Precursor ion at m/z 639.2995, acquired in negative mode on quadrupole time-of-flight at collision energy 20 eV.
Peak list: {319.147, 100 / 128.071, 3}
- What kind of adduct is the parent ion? [2M-H]-
- Which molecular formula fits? C17H21FN2O3
- Determine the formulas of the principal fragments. 319.147 C17H20FN2O3-, 128.071 C6H10NO2-
- SMILES: O=C(NC1CC(c2cccc(F)c2)C1)N1CCCC(C(=O)O)C1
- Title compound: (3S)-1-{[(1r,3r)-3-(3-fluorophenyl)cyclobutyl]carbamoyl}piperidine-3-carboxylic acid
